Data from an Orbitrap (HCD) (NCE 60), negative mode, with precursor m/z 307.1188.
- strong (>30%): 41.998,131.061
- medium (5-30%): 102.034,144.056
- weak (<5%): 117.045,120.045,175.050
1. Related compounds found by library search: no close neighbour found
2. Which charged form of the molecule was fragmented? [M-H]-
3. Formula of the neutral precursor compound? C17H16N4O2
4. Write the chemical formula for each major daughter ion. 144.056 C8H6N3-; 131.061 C8H7N2-; 102.034 C7H4N-; 41.998 CNO-
5. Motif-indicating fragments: 41.998 = cyanate
6. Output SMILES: NC(=O)Cn1c(CNC(=O)c2ccccc2)nc2ccccc21
